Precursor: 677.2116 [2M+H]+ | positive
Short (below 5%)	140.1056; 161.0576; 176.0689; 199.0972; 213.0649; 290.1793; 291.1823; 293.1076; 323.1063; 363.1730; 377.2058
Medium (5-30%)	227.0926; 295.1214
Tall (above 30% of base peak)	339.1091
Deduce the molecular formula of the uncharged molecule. C17H14N4O4
Which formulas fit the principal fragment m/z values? 339.1091 C17H15N4O4+; 227.0926 C12H11N4O+
Which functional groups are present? carboxylic acid, amide, benzene ring, furan
Structure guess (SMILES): O=C(O)c1ccc(C(=O)Nc2cccc(-c3nc(C4CC4)n[nH]3)c2)o1
MS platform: Bruker timsTOF Pro 2
Which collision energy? stepped 20/40/60 eV
CCS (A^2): 293.9
